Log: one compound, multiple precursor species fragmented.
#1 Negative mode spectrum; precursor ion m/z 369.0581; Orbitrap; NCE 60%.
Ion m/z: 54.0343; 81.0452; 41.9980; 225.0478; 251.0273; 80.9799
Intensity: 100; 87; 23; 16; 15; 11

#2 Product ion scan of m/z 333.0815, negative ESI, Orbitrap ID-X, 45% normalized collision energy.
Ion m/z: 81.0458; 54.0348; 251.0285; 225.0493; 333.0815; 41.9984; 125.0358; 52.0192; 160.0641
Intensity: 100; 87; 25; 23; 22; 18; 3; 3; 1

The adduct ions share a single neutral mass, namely 334.0887 from 369.0581 as [M+Cl]-, 334.0888 from 333.0815 as [M-H]-.
formula: C18H14N4OS
fragments: from the [M-H]- precursor, 251.0285 C14H7N2OS-, 225.0493 C13H9N2S-, 81.0458 C4H5N2-, 41.9984 CNO-
smiles: Cn1nccc1C(=O)Nc1ccc(-c2nc3ccccc3s2)cc1
